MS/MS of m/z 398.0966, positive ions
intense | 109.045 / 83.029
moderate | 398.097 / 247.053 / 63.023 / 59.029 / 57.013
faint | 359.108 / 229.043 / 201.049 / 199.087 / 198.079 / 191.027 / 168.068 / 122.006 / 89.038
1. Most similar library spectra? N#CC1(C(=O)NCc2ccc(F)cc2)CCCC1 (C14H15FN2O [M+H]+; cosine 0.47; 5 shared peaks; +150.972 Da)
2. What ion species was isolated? [M+H]+
3. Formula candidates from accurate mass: C13H24N3O5PS2 (-0.4 ppm), C8H16F5N9S2 (+0.8 ppm), C20H16FN3O3S (-0.8 ppm), C9H25Cl2N7O2S2 (+1.3 ppm); 91 CHNOPSFCl formulas within 5 ppm
4. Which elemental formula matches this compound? C20H16FN3O3S
5. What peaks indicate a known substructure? 109.045 = fluorobenzyl
6. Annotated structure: c1(F)ccccc1CN1C(=O)N(c2ccc(C)cc2)c2ncccc2S1(=O)=O
7. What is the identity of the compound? 2-(2-FLUOROBENZYL)-4-(4-METHYLPHENYL)-2H-PYRIDO[2,3-E][1,2,4]THIADIAZIN-3(4H)-ONE 1,1-DIOXIDE
8. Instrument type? Orbitrap ID-X, MSn scans merged into one pseudo-MS2
9. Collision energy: NCE 20/30/40/60 merged
